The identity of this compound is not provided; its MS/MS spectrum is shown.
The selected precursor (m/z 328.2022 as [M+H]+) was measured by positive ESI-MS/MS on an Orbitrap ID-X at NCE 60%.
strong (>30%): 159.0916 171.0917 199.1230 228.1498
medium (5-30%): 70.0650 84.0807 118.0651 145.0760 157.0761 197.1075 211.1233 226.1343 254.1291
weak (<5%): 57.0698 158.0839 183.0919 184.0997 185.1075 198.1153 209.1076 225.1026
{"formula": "C19H25N3O2", "smiles": "CC(C)(C)OC(=O)N1CCCC(c2ncc(-c3ccccc3)[nH]2)C1"}
